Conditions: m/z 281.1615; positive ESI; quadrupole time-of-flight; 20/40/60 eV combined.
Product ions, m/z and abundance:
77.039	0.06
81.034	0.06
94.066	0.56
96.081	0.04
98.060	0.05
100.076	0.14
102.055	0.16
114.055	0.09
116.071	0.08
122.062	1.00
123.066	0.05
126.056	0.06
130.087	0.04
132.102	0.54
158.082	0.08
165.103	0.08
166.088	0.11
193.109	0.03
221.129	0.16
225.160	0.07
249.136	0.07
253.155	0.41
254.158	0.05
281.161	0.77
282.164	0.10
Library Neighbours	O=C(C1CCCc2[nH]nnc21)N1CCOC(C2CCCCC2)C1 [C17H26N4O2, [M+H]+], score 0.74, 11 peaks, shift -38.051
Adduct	[M+H]+
Formula	C13H20N4O3
Fragments	166.088 C9H12NO2+; 158.082 C7H12NO3+; 132.102 C6H14NO2+; 122.062 C7H8NO+; 114.055 C5H8NO2+; 102.055 C4H8NO2+; 100.076 C5H10NO+; 94.066 C6H8N+
Smiles	COCC1CN(C(=O)C2CCCc3[nH]nnc32)CCO1
Name	4-[2-(methoxymethyl)morpholine-4-carbonyl]-4,5,6,7-tetrahydro-1H-1,2,3-benzotriazole
